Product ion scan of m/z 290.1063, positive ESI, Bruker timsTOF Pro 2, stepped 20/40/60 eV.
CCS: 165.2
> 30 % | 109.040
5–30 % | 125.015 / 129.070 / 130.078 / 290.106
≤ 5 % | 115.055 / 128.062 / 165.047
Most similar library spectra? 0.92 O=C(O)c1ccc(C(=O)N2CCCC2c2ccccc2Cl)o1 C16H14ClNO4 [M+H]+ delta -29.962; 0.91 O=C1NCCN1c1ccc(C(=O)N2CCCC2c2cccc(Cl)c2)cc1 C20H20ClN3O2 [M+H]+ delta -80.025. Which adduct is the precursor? [M+H]+. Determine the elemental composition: C15H16ClN3O. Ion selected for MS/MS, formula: C15H17ClN3O+. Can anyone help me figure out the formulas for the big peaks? 130.078 C10H10+; 129.070 C10H9+; 128.062 C10H8+; 125.015 C7H6Cl+; 115.055 C9H7+; 109.040 C5H5N2O+. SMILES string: Cn1cc(C(=O)N2CCCC2c2ccc(Cl)cc2)cn1.
